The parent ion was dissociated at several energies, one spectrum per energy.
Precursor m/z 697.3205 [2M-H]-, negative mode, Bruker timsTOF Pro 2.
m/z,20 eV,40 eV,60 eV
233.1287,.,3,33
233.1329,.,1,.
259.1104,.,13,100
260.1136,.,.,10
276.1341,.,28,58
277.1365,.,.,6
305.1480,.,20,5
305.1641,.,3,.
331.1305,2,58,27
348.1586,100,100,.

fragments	331.1305 C17H19N2O5-, 276.1341 C14H18N3O3-, 259.1104 C14H15N2O3-, 233.1287 C13H17N2O2-
formula	C17H23N3O5
smiles	NC(=O)NCc1ccc(C(=O)N(CCC(=O)O)CC2CCCO2)cc1
